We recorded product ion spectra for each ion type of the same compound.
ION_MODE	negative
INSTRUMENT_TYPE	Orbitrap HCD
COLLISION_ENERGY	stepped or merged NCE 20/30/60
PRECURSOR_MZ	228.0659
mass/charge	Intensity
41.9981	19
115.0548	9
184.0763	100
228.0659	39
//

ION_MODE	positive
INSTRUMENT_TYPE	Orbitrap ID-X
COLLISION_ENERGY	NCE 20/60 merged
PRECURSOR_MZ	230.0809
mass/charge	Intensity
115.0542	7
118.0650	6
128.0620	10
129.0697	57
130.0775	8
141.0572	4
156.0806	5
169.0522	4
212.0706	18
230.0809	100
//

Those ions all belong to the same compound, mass 229.0732 from 228.0659 as [M-H]-, 229.0736 from 230.0809 as [M+H]+.
FORMULA: C13H11NO3
FRAGMENTS: from the [M-H]- precursor, 184.0763 C12H10NO-; 41.9981 CNO-
SMILES: Cc1cccc(-c2ccc(C(=O)O)c(=O)[nH]2)c1
